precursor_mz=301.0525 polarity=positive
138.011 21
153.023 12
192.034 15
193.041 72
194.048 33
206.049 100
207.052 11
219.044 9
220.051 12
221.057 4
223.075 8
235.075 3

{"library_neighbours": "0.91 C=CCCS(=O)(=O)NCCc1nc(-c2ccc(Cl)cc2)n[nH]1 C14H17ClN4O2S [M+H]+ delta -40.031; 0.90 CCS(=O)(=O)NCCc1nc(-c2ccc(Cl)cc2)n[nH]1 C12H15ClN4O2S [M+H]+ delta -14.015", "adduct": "[M+H]+", "neutral_mass": "300.0448", "candidate_formulas": "C11H13ClN4O2S (+1.5 ppm), C7H11F3N6S2 (+4.5 ppm), C13H13FO5S (-5.2 ppm); 66 CHNOPSFCl formulas within 10 ppm", "formula": "C11H13ClN4O2S", "precursor_ion": "C11H14ClN4O2S+", "fragments": "223.075 C10H12ClN4+; 219.044 C10H8ClN4+; 206.049 C10H9ClN3+; 194.048 C9H9ClN3+; 192.034 C9H7ClN3+", "smiles": "CS(=O)(=O)NCCc1nc(-c2ccc(Cl)cc2)n[nH]1", "instrument": "Bruker timsTOF Pro 2", "collision_energy": "40 eV", "ccs": "165.5"}
